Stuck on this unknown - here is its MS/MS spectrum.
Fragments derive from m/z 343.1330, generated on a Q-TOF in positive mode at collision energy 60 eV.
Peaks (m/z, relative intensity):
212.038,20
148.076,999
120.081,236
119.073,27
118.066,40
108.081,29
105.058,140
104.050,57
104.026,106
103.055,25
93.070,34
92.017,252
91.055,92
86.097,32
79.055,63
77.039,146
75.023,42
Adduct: [M+H]+
Formula: C15H22N2O5S
Smiles: CN(C)S(=O)(=O)c1ccc(C(=O)NC(C(=O)O)C(C)(C)C)cc1
Name: (2S)-2-{[4-(dimethylsulfamoyl)phenyl]formamido}-3,3-dimethylbutanoic acid
